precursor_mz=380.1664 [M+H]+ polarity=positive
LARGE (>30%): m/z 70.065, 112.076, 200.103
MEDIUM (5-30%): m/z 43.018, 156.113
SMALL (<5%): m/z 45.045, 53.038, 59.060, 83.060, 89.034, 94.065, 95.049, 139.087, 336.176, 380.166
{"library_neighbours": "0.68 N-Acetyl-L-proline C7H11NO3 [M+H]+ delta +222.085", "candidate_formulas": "C14H25N3O9 (+0.1 ppm), C15H29N3O4S2 (-2.2 ppm), C11H26FN3O10 (-2.9 ppm), C15H21N7O5 (-3.4 ppm), C11H25N9O2S2 (+4.9 ppm); 42 CHNOPSFCl formulas within 5 ppm", "formula": "C14H25N3O9", "class": "Organic oxygen compounds > Organooxygen compounds > Carbohydrates and carbohydrate conjugates", "name": "Kasuminl", "smiles": "CC1OC(OC2C(O)C(O)C(O)C(O)C2O)C(N)CC1N=C(N)C(=O)O", "instrument": "Orbitrap ID-X", "collision_energy": "stepped or merged NCE 15/20/60"}
